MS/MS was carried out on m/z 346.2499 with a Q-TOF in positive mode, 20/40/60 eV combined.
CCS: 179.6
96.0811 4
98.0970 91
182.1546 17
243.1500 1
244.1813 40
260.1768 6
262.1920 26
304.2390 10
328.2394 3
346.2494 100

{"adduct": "[M+H]+", "formula": "C20H31N3O2", "fragments": "304.2390 C18H30N3O+; 262.1920 C15H24N3O+; 244.1813 C15H22N3+; 182.1546 C11H20NO+; 98.0970 C6H12N+", "neutral_losses": "C2H2O (ketene) to 304.2390", "smiles": "CC(=O)Nc1cc(NCC2CCN(C(=O)C(C)(C)C)CC2)ccc1C"}
